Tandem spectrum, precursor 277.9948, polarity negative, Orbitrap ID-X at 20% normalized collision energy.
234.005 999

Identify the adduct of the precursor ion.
[M-H]-
State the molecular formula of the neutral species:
C9H5ClF3N3O2
Product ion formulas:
234.005 C8H4ClF3N3-
Resolved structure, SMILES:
Cc1cc(C(F)(F)F)n2nc(C(=O)O)c(Cl)c2n1
